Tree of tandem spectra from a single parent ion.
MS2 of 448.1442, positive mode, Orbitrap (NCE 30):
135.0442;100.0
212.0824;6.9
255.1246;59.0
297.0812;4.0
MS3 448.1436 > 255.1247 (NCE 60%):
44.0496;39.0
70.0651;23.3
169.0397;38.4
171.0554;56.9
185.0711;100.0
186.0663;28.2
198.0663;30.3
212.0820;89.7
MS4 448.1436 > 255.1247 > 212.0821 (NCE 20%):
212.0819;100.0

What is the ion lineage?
C23H22N5O3S+ -(C9H7NO2S)-> C14H15N4O+ -(C2H5N)-> C12H10N3O+
Adduct: [M+H]+
Formula: C23H21N5O3S
Smiles: S=C(NCc1ccc2c(c1)OCO2)N1CCN(c2ncnc3c2oc2ccccc23)CC1
Name: Amuvatinib
